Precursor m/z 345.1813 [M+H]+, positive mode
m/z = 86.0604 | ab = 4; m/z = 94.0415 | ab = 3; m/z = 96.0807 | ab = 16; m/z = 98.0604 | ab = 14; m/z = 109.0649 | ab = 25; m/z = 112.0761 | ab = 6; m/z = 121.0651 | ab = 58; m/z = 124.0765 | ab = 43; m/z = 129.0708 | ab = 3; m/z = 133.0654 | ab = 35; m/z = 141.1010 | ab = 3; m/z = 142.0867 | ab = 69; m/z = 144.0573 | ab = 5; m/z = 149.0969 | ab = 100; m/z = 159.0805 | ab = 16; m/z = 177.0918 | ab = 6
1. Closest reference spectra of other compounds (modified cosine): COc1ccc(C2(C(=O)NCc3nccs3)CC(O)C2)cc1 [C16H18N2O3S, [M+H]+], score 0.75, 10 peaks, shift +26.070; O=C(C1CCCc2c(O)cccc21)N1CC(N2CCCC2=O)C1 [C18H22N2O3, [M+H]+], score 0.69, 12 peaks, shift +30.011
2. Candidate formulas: C19H24N2O4 (+1.2 ppm), C14H27F3N2O2S (-1.5 ppm), C20H20N6 (-2.7 ppm), C9H23ClF2N10 (-6.8 ppm), C15H20N8O2 (+9.0 ppm); 51 CHNOPSFCl formulas within 10 ppm
3. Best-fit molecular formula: C19H24N2O4
4. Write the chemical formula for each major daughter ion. 149.0969 C10H13O+; 142.0867 C7H12NO2+; 121.0651 C8H9O+
5. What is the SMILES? COc1ccc(C2(C(=O)N3CC(N4CCCC4=O)C3)CC(O)C2)cc1
6. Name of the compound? 1-{1-[(1r,3r)-3-hydroxy-1-(4-methoxyphenyl)cyclobutanecarbonyl]azetidin-3-yl}pyrrolidin-2-one
7. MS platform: Bruker timsTOF Pro 2
8. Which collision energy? 40 eV
9. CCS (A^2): 183.4
